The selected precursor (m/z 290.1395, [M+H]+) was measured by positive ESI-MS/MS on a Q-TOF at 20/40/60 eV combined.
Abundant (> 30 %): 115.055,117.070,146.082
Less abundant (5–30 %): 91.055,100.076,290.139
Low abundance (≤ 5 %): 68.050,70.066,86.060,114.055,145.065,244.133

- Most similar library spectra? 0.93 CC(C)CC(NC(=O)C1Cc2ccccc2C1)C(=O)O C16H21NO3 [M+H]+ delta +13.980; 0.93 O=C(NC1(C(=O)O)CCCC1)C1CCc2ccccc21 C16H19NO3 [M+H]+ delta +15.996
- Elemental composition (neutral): C16H19NO4
- Precursor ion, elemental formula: C16H20NO4+
- For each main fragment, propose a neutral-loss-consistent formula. 146.082 C6H12NO3+; 117.070 C9H9+; 115.055 C9H7+; 100.076 C5H10NO+; 91.055 C7H7+; 86.060 C4H8NO+
- Inferred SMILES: COC1(C(=O)O)CCN(C(=O)C2Cc3ccccc3C2)C1
